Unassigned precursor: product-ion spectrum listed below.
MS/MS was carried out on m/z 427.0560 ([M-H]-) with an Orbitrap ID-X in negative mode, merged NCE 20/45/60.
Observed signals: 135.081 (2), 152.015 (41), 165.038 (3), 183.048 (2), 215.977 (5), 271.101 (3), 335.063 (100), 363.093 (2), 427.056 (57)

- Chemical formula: C18H21ClN2O4S2
- What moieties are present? aniline nitrogen, sulfonamide, benzene ring, aryl chloride
- Structural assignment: Cc1cc(C)c(S(=O)(=O)Nc2ccc(Cl)c(N3CCCS3(=O)=O)c2)c(C)c1
